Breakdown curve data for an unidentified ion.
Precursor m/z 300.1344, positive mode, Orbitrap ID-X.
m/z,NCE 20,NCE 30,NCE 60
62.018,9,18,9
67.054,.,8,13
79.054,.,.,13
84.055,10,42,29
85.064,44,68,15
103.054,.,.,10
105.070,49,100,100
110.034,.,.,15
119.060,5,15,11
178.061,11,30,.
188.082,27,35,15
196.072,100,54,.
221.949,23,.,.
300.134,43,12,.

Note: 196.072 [C8H10N3O3+] is the top peak at low CE, replaced by 105.070 [C8H9+] once the energy is high.
- In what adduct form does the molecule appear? [M+H]+
- Major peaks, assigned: 196.072 C8H10N3O3+, 188.082 C10H10N3O+, 178.061 C8H8N3O2+, 110.034 C4H4N3O+, 105.070 C8H9+, 84.055 C3H6N3+, 79.054 C6H7+
- Molecular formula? C16H17N3O3
- Best-matching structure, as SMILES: CC(c1ccccc1)n1ccc(NC(=O)C2(C(=O)O)CC2)n1
